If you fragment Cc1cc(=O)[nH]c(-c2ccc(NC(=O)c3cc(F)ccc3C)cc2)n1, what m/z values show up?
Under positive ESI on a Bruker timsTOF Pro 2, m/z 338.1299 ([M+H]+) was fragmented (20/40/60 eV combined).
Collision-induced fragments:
above 30% of base peak: 109.045; 137.040; 338.131
5-30%: 84.045; 120.045; 255.093
below 5%: 83.029; 203.082
Collision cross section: 189.4
